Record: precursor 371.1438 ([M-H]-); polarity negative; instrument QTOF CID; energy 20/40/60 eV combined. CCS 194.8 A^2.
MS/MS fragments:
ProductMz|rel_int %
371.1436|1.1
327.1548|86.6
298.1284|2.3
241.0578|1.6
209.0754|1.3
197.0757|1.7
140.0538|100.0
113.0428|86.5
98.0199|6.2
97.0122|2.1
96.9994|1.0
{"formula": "C20H24N2O3S", "smiles": "CC(C)(C)c1ncsc1C(=O)N1CCC(C(=O)O)(c2ccccc2)CC1"}
